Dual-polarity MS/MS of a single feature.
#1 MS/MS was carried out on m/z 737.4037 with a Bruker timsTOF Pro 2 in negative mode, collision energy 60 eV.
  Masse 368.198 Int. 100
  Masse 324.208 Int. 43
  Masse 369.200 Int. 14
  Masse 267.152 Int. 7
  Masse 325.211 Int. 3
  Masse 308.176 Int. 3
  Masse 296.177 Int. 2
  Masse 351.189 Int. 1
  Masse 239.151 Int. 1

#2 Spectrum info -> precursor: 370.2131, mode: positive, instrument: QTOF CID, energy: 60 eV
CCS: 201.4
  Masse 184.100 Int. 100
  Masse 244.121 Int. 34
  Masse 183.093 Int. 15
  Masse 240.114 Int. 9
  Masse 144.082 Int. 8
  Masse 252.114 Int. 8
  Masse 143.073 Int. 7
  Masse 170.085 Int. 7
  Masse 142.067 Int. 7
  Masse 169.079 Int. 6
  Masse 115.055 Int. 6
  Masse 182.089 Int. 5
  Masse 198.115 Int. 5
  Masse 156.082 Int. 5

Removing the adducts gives 369.2055 from 737.4037 as [2M-H]-, 369.2058 from 370.2131 as [M+H]+.
formula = C21H27N3O3
fragments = from the [2M-H]- precursor, 368.198 C21H26N3O3-, 324.208 C20H26N3O-, 267.152 C17H19N2O-
smiles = CCCN(C(=O)c1ccc(-n2nc(C)c(CCC(=O)O)c2C)cc1)C1CC1
name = 3-(1-{4-[cyclopropyl(propyl)carbamoyl]phenyl}-3,5-dimethyl-1H-pyrazol-4-yl)propanoic acid
